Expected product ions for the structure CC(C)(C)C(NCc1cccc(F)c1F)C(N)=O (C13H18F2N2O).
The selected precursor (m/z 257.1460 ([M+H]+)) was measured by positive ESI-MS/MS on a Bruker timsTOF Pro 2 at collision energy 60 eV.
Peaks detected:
> 30 %: 127.0356 [C7H5F2+] | 5–30 %: 101.0199 107.0294 [C7H4F+] | ≤ 5 %: 77.0386 [C6H5+] 77.0200 75.0044
Collision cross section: 155.2
